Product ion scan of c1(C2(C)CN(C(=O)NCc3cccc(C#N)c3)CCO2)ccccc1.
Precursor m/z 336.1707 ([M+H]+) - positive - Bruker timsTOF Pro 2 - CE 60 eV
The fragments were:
strong (>30%): m/z 91.054 [C7H7+] 115.054 [C9H7+] 117.070 [C9H9+] 132.081 [C9H10N+] 133.089 [C9H11N+]
medium (5-30%): m/z 116.049 [C8H6N+] 130.066 [C9H8N+]
CCS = 177.2
